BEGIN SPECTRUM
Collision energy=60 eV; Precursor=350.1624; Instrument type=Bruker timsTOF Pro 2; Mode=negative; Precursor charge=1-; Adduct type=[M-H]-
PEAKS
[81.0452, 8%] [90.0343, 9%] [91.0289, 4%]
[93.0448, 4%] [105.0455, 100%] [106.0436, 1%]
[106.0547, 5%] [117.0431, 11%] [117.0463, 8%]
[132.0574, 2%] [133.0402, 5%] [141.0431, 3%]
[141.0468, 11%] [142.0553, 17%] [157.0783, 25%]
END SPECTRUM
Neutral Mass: 351.1695
Precursor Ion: C19H20N5O2-
Fragments: 157.0783 C10H9N2-; 142.0553 C9H6N2-; 141.0468 C9H5N2-; 117.0463 C7H5N2-; 106.0547 C6H6N2-; 105.0455 C6H5N2-; 90.0343 C6H4N-; 81.0452 C4H5N2-
Formula: C19H21N5O2
Rdbe: 12
Groups: amide, methoxy, benzene ring, pyrrolidine, imidazole, pyrazole
Smiles: COC1CC(c2ncc[nH]2)N(C(=O)c2ccc(-n3ccc(C)n3)cc2)C1
